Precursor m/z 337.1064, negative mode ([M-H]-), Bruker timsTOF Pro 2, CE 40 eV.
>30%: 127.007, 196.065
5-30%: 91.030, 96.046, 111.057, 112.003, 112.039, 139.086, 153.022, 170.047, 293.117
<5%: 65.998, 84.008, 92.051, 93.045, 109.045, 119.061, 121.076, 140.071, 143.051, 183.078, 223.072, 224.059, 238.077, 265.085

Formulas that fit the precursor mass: C11H17F3N6OS (0.0 ppm), C15H19ClN4O3 (-2.6 ppm), C11H12F2N10O (-7.9 ppm), C9H19FN8OS2 (+8.7 ppm), C13H16ClFN8 (-10.0 ppm); 80 CHNOPSFCl formulas within 10 ppm. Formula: C15H19ClN4O3. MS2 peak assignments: 196.065 C9H11ClN3-; 127.007 C5H4ClN2-; 91.030 C5H3N2-. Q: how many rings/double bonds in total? 8. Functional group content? carboxylic acid, amide, secondary amine, pyridine, piperazine, pyrrolidine, aryl chloride. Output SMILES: O=C(O)C1CCC(C(=O)N2CCN(c3ncccc3Cl)CC2)N1.
